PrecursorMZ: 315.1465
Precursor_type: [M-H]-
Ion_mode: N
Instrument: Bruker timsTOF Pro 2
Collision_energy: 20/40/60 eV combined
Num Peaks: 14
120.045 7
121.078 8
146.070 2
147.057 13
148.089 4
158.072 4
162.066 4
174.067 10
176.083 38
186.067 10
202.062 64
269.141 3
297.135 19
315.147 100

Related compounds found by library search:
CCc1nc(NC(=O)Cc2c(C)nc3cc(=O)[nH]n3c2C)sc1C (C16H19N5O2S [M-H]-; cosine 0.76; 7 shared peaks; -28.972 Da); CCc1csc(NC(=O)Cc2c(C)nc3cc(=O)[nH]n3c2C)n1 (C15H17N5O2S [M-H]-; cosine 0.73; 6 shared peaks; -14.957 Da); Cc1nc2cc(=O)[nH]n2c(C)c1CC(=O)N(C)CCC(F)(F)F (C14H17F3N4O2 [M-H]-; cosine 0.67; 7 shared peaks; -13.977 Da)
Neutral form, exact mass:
316.1535
Predicted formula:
C16H20N4O3
Can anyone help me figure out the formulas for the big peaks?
297.135 C16H17N4O2-, 202.062 C10H8N3O2-, 186.067 C10H8N3O-, 176.083 C9H10N3O-, 174.067 C9H8N3O-, 158.072 C9H8N3-, 147.057 C8H7N2O-, 120.045 C7H6NO-
Elucidated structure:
Cc1nc2cc(=O)[nH]n2c(C)c1CC(=O)N1CCC2CC2(O)C1
